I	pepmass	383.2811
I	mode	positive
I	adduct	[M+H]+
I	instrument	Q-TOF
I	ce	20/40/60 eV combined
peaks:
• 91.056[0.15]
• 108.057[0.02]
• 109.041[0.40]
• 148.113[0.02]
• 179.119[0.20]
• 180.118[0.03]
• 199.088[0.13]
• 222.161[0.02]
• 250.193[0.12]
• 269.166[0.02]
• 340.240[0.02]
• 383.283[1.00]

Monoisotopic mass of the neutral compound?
382.2733
What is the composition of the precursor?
C23H35N4O+
Determine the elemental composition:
C23H34N4O
Q: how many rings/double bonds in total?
9
Propose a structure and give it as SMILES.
C(C)C(CC)n1nc(C(=O)N2CCN(Cc3ccccc3)CC(C)C2)cc1C
